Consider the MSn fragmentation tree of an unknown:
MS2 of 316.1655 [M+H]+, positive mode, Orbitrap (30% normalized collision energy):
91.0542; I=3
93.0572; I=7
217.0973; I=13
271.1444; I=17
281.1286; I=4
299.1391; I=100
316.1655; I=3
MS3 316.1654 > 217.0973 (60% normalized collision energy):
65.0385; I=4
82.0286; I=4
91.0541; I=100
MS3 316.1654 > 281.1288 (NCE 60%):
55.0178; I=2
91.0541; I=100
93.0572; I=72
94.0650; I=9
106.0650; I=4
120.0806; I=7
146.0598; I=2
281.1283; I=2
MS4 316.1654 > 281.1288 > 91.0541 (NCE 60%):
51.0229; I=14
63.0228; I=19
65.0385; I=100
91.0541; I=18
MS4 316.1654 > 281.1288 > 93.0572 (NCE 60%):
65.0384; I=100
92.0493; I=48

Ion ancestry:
C17H22N3O3+ -(C5H9NO)-> C12H13N2O2+
C17H22N3O3+ -(H5NO)-> C17H17N2O2+ -(C10H10N2O2)-> C7H7+
C17H22N3O3+ -(H5NO)-> C17H17N2O2+ -(C11H10NO2)-> C6H7N+
Q: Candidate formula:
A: C17H21N3O3
Q: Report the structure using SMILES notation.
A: C1(=O)C(N2CCC(C(N)=O)CC2)CC(=O)N1Cc1ccccc1
Q: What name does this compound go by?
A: 1-(1-benzyl-2,5-dioxopyrrolidin-3-yl)piperidine-4-carboxamide
